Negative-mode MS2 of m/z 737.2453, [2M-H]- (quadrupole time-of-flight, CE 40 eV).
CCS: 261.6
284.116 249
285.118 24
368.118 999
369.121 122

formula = C18H19N5O2S
fragments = 284.116 C14H14N5O2-
smiles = CN(CC(=O)Nc1ccc2nnc(C3CCC3)n2c1)C(=O)c1cccs1
name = N-{3-cyclobutyl-[1,2,4]triazolo[4,3-a]pyridin-6-yl}-2-[N-methyl-1-(thiophen-2-yl)formamido]acetamide
